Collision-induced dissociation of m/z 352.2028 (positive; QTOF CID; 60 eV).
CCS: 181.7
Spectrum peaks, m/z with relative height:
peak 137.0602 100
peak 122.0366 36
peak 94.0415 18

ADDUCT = [M+H]+
FORMULA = C21H25N3O2
RDBE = 11
NAME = 2-{1-[(4-ethoxy-3-methoxyphenyl)methyl]pyrrolidin-2-yl}-1H-1,3-benzodiazole
SMILES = CCOc1ccc(CN2CCCC2c2nc3ccccc3[nH]2)cc1OC
